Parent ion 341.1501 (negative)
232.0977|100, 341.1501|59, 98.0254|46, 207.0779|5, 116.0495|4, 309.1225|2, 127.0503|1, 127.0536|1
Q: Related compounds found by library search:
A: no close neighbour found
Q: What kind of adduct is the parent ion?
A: [M-H]-
Q: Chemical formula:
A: C19H22N2O4
Q: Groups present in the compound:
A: amide, lactam, methoxy, benzene ring, furan
Q: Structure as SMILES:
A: C1C(C(=O)NCc2ccccc2COC)CC(=O)N1Cc1ccco1
Q: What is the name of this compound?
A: 1-[(furan-2-yl)methyl]-N-{[2-(methoxymethyl)phenyl]methyl}-5-oxopyrrolidine-3-carboxamide
Q: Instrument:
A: Bruker timsTOF Pro 2
Q: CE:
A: 20/40/60 eV combined
Q: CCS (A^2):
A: 184.9
